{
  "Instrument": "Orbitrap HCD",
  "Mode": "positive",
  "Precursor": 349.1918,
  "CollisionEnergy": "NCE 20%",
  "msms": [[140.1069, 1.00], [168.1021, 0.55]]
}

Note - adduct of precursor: [M+H]+. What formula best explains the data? C19H25FN2O3. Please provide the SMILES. CC(C)C(C(=O)N1CCOC(c2cccc(F)c2)C1)N1CCCC1=O.
